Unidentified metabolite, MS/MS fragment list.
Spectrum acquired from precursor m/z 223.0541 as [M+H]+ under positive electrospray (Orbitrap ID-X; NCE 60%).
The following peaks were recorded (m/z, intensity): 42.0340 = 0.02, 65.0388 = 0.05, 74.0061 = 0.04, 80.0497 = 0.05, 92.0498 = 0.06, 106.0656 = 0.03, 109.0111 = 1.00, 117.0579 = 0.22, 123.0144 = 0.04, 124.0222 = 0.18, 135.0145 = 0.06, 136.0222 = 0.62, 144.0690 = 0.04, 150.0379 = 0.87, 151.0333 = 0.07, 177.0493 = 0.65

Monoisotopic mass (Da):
222.0463
PRECURSOR_FORMULA:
C10H11N2O2S+
Peak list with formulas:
177.0493 C9H9N2S+; 151.0333 C7H7N2S+; 92.0498 C6H6N+; 80.0497 C5H6N+; 65.0388 C5H5+
Composition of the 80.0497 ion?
C5H6N+
What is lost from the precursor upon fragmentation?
CH2O2 (formic acid (or H2O + CO)) to 177.0493
What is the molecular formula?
C10H10N2O2S
From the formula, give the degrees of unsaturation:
7
Functional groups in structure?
carboxylic acid, thiazole
Connectivity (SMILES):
Cc1nc(-c2cc(C(=O)O)n(C)c2)cs1
